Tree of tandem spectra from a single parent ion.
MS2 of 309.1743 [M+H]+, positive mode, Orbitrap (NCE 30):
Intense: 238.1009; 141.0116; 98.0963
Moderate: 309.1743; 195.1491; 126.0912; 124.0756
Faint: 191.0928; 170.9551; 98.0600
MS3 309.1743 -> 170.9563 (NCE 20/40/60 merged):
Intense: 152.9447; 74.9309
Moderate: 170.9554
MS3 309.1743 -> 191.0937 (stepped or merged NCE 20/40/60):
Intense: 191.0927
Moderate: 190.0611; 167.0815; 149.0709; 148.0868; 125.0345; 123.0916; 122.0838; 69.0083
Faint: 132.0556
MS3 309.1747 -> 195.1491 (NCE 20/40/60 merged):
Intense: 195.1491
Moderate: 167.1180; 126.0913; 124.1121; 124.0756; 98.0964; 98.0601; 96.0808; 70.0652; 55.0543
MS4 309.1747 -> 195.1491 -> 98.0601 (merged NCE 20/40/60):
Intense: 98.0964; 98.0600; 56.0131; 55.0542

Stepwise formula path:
C15H25N4OS+ -(C4H6N2S)-> C11H19N2O+ -(C6H11N)-> C5H8NO+
- What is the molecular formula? C15H24N4OS
- What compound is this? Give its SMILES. CNc1ncc(C(=O)N2CCCC(N3CCCC3)CC2)s1
